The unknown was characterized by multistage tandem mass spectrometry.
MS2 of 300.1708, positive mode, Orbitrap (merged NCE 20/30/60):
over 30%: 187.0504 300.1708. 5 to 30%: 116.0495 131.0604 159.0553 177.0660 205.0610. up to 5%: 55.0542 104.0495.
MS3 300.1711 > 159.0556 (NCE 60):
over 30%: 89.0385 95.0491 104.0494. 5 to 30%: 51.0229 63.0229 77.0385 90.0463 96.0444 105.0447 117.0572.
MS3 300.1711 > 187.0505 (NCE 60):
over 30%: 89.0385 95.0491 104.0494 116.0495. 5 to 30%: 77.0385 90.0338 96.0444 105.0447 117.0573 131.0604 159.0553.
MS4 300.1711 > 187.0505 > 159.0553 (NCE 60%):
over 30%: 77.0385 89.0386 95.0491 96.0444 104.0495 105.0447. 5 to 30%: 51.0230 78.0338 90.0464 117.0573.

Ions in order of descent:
C17H22N3O2+ -(C8H15NO)-> C9H7N2O+
C17H22N3O2+ -(C7H15N)-> C10H7N2O2+ -(CO)-> C9H7N2O+
Question: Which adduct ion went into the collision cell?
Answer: [M+H]+
Question: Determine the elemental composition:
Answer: C17H21N3O2
Question: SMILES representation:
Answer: CC1CCCN(C(=O)c2cccc(-n3cc[nH]c3=O)c2)CC1
